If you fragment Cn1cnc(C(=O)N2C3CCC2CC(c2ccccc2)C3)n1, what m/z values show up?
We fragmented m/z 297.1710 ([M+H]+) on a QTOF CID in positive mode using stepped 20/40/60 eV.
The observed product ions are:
{83.024, 2}; {91.055, 19} = C7H7+; {110.036, 32} = C4H4N3O+; {115.055, 4} = C9H7+; {117.071, 4} = C9H9+; {127.061, 11} = C4H7N4O+; {128.060, 7}; {129.070, 12} = C10H9+; {143.086, 3} = C11H11+; {171.117, 3} = C13H15+; {186.128, 5} = C13H16N+; {193.109, 3} = C9H13N4O+; {297.172, 100} = C17H21N4O+
